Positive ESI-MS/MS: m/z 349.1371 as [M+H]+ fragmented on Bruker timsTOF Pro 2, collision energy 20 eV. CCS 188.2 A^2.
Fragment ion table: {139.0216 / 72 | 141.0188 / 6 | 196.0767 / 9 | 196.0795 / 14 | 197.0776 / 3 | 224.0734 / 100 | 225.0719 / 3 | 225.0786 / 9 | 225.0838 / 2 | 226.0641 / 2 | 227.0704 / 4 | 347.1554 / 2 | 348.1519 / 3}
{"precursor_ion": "C18H22FN2O2S+", "formula": "C18H21FN2O2S", "groups": "amide; benzene ring; thiophene; aryl fluoride", "smiles": "CCc1ccc(C(=O)N(CC)CC(=O)NCc2ccc(F)cc2)s1"}
